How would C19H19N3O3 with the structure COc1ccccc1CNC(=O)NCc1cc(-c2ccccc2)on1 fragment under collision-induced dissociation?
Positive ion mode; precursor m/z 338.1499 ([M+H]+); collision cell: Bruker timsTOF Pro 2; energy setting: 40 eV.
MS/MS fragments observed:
<productMz>91.0545 121.0645 93.0703 146.0598 128.0733 77.0383 65.0380</productMz>
<rel_int>100 64 8 4 3 3 3</rel_int>
<ion>"C7H7+" "C8H9O+" "C7H9+" "C9H8NO+" "" "C6H5+" "C5H5+"</ion>
Collision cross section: 261.1
